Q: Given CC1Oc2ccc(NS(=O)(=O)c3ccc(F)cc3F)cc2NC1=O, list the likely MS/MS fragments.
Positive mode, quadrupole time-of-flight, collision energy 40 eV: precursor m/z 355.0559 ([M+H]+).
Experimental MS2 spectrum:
#Mass	Abundance
95.0364	33
104.0499	22
121.0757	19
122.0477	66
131.0604	18
132.0446	30
134.0479	86
135.0550	79
148.0629	25
149.0709	100
150.0786	63
159.0558	21
160.0630	60
163.0500	24
176.9821	37
177.0667	53
